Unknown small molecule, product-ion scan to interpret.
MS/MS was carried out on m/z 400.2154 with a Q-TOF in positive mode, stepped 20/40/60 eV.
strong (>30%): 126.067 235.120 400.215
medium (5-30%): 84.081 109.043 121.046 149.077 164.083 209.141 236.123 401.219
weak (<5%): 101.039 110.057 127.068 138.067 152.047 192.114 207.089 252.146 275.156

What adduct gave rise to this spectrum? [M+H]+
Deduce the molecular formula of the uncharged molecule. C21H26FN5O2
Proposed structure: COc1ccnc(NC2CCN(C(=O)NCC3(c4ccc(F)cc4)CC3)CC2)n1
Compound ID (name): N-{[1-(4-fluorophenyl)cyclopropyl]methyl}-4-[(4-methoxypyrimidin-2-yl)amino]piperidine-1-carboxamide
